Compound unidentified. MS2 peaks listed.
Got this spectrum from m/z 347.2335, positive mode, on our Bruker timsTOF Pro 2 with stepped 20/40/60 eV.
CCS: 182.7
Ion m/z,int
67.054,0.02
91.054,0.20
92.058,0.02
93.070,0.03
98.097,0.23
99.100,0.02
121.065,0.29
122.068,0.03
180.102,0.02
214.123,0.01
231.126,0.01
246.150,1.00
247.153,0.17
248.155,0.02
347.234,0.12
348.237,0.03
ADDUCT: [M+H]+
FORMULA: C20H30N2O3
SMILES: COc1ccccc1CC(=O)N(C)C1CCCC1N1CCC(OC)C1
